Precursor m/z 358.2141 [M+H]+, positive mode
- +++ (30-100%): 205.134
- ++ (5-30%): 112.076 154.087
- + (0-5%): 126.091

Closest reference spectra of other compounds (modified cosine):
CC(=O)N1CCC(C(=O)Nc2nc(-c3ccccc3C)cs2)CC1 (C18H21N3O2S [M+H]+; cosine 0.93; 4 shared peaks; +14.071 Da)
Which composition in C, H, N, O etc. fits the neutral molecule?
C20H27N3O3
Propose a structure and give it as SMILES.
CC(NC(=O)C1CCC1)C(=O)N1CCC(C(=O)Nc2ccccc2)CC1
Name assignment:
1-[2-(cyclobutylformamido)propanoyl]-N-phenylpiperidine-4-carboxamide
MS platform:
Bruker timsTOF Pro 2
CE:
20 eV
Collision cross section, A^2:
265.3
